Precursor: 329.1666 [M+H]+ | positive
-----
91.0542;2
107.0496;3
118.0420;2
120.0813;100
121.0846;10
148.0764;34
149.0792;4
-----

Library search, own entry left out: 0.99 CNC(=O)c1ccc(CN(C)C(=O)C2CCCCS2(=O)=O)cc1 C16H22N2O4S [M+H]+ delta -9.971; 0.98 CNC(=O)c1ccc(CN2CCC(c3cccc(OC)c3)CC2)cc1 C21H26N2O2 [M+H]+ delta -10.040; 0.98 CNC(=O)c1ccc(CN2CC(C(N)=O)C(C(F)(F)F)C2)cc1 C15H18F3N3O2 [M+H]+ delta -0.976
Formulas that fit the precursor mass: C10H23F2N6O2P (+1.5 ppm), C19H21FN2O2 (+1.9 ppm), C11H25FN4O4S (+3.9 ppm); 43 CHNOPSFCl formulas within 10 ppm
Deduce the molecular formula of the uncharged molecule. C19H21FN2O2
What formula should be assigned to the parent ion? C19H22FN2O2+
Top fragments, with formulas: 120.0813 C8H10N+
Groups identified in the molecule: amide; tertiary amine; benzene ring; pyrrolidine; aryl fluoride
Give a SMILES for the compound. CNC(=O)c1ccc(CN2CCC(Oc3ccc(F)cc3)C2)cc1
MS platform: Bruker timsTOF Pro 2
Which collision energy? 40 eV
CCS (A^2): 184.7
